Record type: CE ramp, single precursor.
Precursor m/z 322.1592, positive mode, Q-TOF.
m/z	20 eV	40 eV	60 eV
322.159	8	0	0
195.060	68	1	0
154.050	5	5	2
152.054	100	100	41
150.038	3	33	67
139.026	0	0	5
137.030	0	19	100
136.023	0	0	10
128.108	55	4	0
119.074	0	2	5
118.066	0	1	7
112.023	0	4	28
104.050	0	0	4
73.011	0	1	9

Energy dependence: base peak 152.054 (C8H10NS+) at low CE -> 137.030 (C7H7NS+) at high CE.
Adduct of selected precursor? [M+H]+. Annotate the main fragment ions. 195.060 C9H11N2OS+, 152.054 C8H10NS+, 150.038 C8H8NS+, 137.030 C7H7NS+, 128.108 C7H14NO+, 112.023 C5H6NS+. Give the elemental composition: C16H23N3O2S. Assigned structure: O=C(NC(c1ncc(C)s1)C1CC1)N1CCC2(CCO2)CC1.
